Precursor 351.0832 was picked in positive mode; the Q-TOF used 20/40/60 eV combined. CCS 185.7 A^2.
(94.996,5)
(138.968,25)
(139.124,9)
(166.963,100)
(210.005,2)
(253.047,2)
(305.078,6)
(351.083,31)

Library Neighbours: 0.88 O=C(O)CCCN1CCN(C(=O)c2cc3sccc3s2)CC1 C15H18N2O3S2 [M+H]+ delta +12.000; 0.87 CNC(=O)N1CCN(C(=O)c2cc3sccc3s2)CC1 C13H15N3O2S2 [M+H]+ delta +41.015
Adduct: [M+H]+
Neutral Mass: 350.0759
Candidate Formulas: C16H18N2O3S2 (+0.1 ppm), C19H14F4S (+2.0 ppm), C15H15ClN4O4 (-6.5 ppm), C12H16ClFN4O5 (-9.7 ppm); 124 CHNOPSFCl formulas within 10 ppm
Formula: C16H18N2O3S2
Smiles: O=C(O)C(C1CC1)N1CCN(C(=O)c2cc3sccc3s2)CC1
